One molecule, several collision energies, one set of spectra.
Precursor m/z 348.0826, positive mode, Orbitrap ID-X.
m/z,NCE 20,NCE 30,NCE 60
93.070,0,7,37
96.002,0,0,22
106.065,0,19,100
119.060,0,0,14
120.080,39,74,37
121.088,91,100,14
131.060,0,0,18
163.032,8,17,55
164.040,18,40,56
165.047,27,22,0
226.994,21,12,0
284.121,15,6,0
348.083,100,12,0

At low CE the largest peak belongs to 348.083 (C16H18N3O2S2+); by high CE, 106.065 (C7H8N+) is largest.
What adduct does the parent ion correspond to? [M+H]+. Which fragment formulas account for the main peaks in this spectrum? 226.994 C8H7N2O2S2+; 165.047 C8H9N2S+; 164.040 C8H8N2S+; 163.032 C8H7N2S+; 121.088 C8H11N+; 120.080 C8H10N+; 106.065 C7H8N+; 96.002 C5H4S+. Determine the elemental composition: C16H17N3O2S2. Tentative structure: CCc1ccc(NS(=O)(=O)c2cc(-c3ccn[nH]3)sc2C)cc1.
